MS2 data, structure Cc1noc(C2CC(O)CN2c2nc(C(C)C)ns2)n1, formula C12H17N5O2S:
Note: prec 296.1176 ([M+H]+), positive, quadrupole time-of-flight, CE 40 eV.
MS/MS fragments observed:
212.086:1.00(C9H14N3OS+) 194.075:0.73(C9H12N3S+) 125.017:0.38(C5H5N2S+) 184.091:0.27(C8H14N3S+) 156.060:0.14(C6H10N3S+) 98.006:0.07(C4H4NS+) 143.028:0.07 102.038:0.06 116.018:0.06 115.033:0.05(C4H7N2S+) 88.022:0.05 93.045:0.04(C5H5N2+) 111.056:0.03(C5H7N2O+) 84.045:0.03(C4H6NO+) 99.002:0.03 168.059:0.03(C7H10N3S+)
